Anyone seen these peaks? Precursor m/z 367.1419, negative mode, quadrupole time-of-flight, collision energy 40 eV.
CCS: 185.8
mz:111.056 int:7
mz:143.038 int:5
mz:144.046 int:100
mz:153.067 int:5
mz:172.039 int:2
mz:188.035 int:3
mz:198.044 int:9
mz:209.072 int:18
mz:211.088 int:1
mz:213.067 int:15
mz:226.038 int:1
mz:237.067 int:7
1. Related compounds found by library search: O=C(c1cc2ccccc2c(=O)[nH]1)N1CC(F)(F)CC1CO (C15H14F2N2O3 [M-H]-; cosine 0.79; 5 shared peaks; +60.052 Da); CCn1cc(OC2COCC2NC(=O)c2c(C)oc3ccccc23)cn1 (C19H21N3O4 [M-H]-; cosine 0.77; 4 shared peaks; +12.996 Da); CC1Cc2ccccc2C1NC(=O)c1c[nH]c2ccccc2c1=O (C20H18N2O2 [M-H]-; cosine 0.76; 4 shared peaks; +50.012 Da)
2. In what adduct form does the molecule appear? [M-H]-
3. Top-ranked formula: C19H20N4O4
4. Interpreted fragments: 213.067 C12H9N2O2-, 209.072 C13H9N2O-, 144.046 C9H6NO-
5. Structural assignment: CC(C)c1nnc(C2CN(C(=O)c3cc4ccccc4c(=O)[nH]3)CCO2)o1
